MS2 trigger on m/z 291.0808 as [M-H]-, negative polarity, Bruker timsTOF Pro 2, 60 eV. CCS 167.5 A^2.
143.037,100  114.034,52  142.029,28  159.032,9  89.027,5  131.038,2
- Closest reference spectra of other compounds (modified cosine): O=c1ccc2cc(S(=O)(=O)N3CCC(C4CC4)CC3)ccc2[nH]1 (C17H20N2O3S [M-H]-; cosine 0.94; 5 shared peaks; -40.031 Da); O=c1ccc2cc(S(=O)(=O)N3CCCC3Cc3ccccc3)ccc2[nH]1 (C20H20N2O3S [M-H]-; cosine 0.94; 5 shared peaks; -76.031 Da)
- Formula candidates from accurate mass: C14H16N2O3S (-0.3 ppm), C12H18F2N2S2 (+0.4 ppm), C15H17O4P (+5.6 ppm); 47 CHNOPSFCl formulas within 10 ppm
- So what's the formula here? C14H16N2O3S
- Assigned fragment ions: 143.037 C9H5NO-, 142.029 C9H4NO-, 114.034 C8H4N-
- Contained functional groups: sulfonamide, benzene ring, pyridine
- Connectivity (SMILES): CCC1CN(S(=O)(=O)c2ccc3[nH]c(=O)ccc3c2)C1
